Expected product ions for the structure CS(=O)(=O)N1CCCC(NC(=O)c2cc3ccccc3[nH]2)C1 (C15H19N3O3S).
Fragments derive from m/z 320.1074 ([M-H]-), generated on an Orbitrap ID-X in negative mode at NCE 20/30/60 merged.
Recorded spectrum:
mz 320.1070 abund 100 | mz 116.0500 abund 76 | mz 242.1292 abund 65 | mz 93.9963 abund 31 | mz 225.1026 abund 14 | mz 41.9981 abund 8 | mz 159.0557 abund 6 | mz 78.9854 abund 5 | mz 78.9728 abund 5 | mz 63.9619 abund 4
